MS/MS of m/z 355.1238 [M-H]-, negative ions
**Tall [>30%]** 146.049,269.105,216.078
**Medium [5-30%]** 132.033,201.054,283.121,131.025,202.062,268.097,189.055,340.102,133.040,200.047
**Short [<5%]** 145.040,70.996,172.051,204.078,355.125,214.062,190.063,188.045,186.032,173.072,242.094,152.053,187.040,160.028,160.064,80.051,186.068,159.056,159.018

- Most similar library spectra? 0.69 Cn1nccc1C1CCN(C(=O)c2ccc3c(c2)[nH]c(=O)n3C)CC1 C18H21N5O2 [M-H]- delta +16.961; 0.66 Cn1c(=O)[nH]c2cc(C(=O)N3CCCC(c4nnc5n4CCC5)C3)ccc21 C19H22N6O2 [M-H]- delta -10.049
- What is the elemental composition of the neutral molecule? C18H20N4O2S
- Identify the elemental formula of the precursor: C18H19N4O2S-
- Give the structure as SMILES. c1sc(C2CCCN(C(=O)c3ccc4c(c3)[nH]c(=O)n4C)C2)nc1C
- Instrument: Bruker timsTOF Pro 2
- Energy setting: 60 eV
- Collision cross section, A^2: 195.3
